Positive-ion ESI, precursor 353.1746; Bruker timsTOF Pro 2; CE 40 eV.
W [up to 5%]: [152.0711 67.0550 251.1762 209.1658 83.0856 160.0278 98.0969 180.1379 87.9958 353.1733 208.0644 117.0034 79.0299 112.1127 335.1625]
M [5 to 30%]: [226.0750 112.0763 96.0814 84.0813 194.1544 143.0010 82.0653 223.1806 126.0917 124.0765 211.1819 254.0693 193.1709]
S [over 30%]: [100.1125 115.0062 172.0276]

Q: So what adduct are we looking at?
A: [M+H]+
Q: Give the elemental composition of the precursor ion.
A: C17H26ClN4O2+
Q: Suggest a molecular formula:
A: C17H25ClN4O2
Q: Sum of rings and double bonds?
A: 7
Q: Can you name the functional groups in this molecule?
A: amide, piperidine, pyrazole, aryl chloride
Q: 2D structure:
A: n1cc(Cl)cn1CC(=O)N1CCC(C(=O)N2CCCC(C)C2)CC1
